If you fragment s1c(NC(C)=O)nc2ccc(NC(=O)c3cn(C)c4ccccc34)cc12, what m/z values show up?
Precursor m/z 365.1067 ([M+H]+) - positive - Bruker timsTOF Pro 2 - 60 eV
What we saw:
**tall, over 30%** 130.0655 [C9H8N+], 158.0606 [C10H8NO+], 166.0438 [C7H8N3S+], 192.0232 [C8H6N3OS+]
**medium, 5 to 30%** 77.0394 [C6H5+], 103.0547, 124.0222, 133.0637, 150.0009, 150.0258 [C7H6N2S+], 164.0284 [C7H6N3S+], 165.0360
**short, up to 5%** 80.0493, 128.0502 [C9H6N+], 139.0325, 167.0285
Collision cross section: 194.7
